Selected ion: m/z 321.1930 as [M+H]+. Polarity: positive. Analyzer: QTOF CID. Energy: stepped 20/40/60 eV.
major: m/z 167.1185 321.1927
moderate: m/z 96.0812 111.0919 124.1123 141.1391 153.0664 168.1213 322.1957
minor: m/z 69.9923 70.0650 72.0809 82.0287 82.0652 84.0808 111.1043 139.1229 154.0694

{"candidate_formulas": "C14H29N2O4P (-2.4 ppm), C16H24N4O3 (+2.8 ppm), C15H29ClN2O3 (-3.0 ppm), C16H27ClF2N2 (+8.2 ppm), C13H25F5N2O (-9.3 ppm); 19 CHNOPSFCl formulas within 10 ppm", "formula": "C16H24N4O3", "smiles": "CC(C)c1cc(NC(=O)C(=O)N2CC3CCCN3CC2C)no1"}
